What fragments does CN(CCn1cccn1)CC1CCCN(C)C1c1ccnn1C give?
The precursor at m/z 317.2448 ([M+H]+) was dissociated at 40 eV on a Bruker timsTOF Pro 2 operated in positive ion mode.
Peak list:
Mz <- c(70.0666, 95.0615, 96.0816, 97.0895, 110.0979, 138.1034, 161.1077, 192.1505)
ab <- c(100, 21, 4, 5, 24, 86, 2, 22)
ion <- c("C4H8N+", "C5H7N2+", "C6H10N+", "C6H11N+", "C7H12N+", "C7H12N3+", "C10H13N2+", "C11H18N3+")
CCS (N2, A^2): 171.3
